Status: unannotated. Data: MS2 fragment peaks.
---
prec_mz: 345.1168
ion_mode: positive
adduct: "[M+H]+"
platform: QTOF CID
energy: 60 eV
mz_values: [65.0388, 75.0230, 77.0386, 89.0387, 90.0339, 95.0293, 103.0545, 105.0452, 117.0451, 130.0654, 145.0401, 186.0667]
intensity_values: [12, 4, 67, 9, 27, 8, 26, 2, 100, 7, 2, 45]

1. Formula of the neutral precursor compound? C17H14F2N4O2
2. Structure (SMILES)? Cc1nn(-c2ccccc2)nc1C(=O)Nc1ccc(OC(F)F)cc1
